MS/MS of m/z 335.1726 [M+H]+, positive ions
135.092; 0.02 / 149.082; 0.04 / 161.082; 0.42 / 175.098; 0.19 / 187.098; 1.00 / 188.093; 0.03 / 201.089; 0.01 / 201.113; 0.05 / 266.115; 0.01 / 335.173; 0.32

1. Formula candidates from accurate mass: C17H18N8 (-0.4 ppm), C16H28ClFN2S (+2.2 ppm), C14H27FN4S2 (-2.4 ppm), C10H24F2N4O6 (-3.2 ppm), C14H24F2N4OS (+4.3 ppm); 15 CHNOPSFCl formulas within 5 ppm
2. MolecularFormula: C17H18N8
3. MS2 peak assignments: 201.113 C11H13N4+, 187.098 C10H11N4+, 175.098 C9H11N4+, 161.082 C8H9N4+, 149.082 C7H9N4+
4. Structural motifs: piperazine; pyrazole; pyrimidine
5. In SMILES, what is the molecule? Cc1cc(N2CCN(c3ncnc4cc[nH]c34)CC2)n2nccc2n1
6. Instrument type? Orbitrap ID-X
7. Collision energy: NCE 30%
